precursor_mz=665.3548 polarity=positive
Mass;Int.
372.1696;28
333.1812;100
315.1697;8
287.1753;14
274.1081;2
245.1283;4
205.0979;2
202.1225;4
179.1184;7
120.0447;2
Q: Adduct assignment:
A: [2M+H]+
Q: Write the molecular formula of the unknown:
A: C18H24N2O4
Q: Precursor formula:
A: C36H49N4O8+
Q: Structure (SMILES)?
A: O=C(O)C1(CC(=O)Nc2ccc(C(=O)NC(C)C)cc2)CCCC1
Q: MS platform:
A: Bruker timsTOF Pro 2
Q: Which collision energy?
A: stepped 20/40/60 eV
Q: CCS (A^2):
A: 252.0
